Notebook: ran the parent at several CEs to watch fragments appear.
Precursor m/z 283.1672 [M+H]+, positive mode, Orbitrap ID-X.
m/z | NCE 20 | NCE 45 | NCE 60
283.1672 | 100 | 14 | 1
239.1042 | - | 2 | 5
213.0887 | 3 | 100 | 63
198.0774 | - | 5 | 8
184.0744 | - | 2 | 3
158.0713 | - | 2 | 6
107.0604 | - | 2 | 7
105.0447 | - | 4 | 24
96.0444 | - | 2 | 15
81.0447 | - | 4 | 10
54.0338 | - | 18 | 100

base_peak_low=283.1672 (C15H19N6+); base_peak_high=54.0338 (C3H4N+)
Fragments	213.0887 C10H9N6+; 54.0338 C3H4N+
Formula	C15H18N6
Smiles	CCC(CC)Nc1ccc2nnc(-c3ccccn3)n2n1
